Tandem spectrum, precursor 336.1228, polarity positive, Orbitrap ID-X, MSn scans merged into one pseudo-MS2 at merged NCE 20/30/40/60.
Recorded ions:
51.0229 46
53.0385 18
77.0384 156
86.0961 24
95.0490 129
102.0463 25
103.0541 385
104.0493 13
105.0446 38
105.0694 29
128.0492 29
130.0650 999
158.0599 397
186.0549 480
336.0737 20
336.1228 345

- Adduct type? [M+H]+
- What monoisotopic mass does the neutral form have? 335.1158
- Which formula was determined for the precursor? C20H18NO4+
- What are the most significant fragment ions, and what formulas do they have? 186.0549 C11H8NO2+, 158.0599 C10H8NO+, 130.0650 C9H8N+, 103.0541 C8H7+, 77.0384 C6H5+
- Any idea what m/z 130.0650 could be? C9H8N+
- Neutral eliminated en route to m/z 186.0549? C9H10O2
- Substructure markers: 77.0384 = phenyl
- What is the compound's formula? C20H17NO4
- Double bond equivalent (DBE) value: 13
- Functional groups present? ester, ketone, benzene ring, pyridine
- Suggested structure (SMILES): Cc1ccc(C(=O)COC(=O)c2cc(=O)[nH]c3ccc(C)cc23)cc1
